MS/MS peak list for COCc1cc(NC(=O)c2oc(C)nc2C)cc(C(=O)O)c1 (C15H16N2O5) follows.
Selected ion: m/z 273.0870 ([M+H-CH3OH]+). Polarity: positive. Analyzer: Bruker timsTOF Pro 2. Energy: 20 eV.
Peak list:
176.034 | 39
204.066 | 13
213.066 | 45
214.051 | 23
231.076 | 100
273.087 | 8
CCS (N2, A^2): 155.0
